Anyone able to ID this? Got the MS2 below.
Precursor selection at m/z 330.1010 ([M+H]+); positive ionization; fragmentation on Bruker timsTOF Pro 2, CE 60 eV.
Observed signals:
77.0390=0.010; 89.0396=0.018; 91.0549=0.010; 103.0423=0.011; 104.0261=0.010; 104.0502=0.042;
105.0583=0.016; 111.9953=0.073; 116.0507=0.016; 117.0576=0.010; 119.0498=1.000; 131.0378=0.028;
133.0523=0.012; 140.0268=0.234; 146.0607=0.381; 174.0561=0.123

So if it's [M+H]+, the molecule itself is 330.1010 - 1.0073 = 329.0937 Da.
formula_candidates=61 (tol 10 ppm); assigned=C17H16ClN3O2; error=+1.9 ppm; rdbe=11
Can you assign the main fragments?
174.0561 C10H8NO2+, loss of C7H9ClN2
146.0607 C9H8NO+, loss of C8H9ClN2O
140.0268 C7H7ClN+, loss of C10H10N2O2
111.9953 C5H3ClN+, loss of C12H14N2O2
104.0502 C7H6N+, loss of C10H11ClN2O2
The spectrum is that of N-[(1S)-1-(5-chloropyridin-2-yl)ethyl]-5-methoxy-1H-indole-2-carboxamide, C17H16ClN3O2, SMILES COc1ccc2[nH]c(C(=O)NC(C)c3ccc(Cl)cn3)cc2c1.
